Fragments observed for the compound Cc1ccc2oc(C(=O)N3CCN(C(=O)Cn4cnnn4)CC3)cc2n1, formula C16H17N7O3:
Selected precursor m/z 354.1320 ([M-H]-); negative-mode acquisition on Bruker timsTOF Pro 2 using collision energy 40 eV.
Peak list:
mz,intensity
97.040,11
132.046,100
146.061,10
160.040,4
244.108,12
244.114,3
